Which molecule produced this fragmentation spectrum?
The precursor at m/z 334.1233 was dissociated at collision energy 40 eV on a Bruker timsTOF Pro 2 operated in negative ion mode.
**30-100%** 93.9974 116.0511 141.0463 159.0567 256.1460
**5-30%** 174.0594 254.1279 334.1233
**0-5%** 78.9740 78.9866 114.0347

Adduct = [M-H]-
Neutral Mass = 335.1304
Precursor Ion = C16H20N3O3S-
Fragments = 256.1460 C15H18N3O-; 254.1279 C15H16N3O-; 174.0594 C7H12NO2S-; 159.0567 C9H7N2O-; 141.0463 C9H5N2-; 116.0511 C8H6N-; 93.9974 CH4NO2S-; 78.9866 CH3O2S-
Formula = C16H21N3O3S
Rdbe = 8
Groups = amide, sulfonamide, benzene ring, indole, piperidine
Smiles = CS(=O)(=O)N1CCC(CNC(=O)c2cccc3cc[nH]c23)CC1
